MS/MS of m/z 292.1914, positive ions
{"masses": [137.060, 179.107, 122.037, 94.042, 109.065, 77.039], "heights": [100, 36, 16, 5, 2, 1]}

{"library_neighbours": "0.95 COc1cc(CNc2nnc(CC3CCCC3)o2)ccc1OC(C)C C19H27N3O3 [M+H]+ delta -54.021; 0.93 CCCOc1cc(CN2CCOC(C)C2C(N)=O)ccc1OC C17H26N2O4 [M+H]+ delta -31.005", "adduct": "[M+H]+", "formula": "C17H25NO3", "precursor_ion": "C17H26NO3+", "smiles": "CCCOc1cc(CN2CC3C(CO)C3C2)ccc1OC", "instrument": "Bruker timsTOF Pro 2", "collision_energy": "40 eV", "ccs": "179.9"}
